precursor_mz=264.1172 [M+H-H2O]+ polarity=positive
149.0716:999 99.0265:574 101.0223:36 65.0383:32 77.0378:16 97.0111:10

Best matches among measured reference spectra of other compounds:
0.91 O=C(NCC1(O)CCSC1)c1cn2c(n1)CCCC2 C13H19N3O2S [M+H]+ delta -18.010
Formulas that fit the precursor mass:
C13H19N3O2S (+2.5 ppm), C12H21ClFNO3 (+3.9 ppm), C12H24ClNO2S (-4.1 ppm), C10H17F2N3O4 (+6.3 ppm); 20 CHNOPSFCl formulas within 10 ppm
Formula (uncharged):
C13H19N3O2S
What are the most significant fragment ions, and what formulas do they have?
149.0716 C8H9N2O+; 99.0265 C5H7S+; 65.0383 C5H5+
Proposed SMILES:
O=C(NCC1(O)CCSC1)c1[nH]nc2c1CCCC2
Which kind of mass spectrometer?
Bruker timsTOF Pro 2
CE:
40 eV
CCS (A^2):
160.2
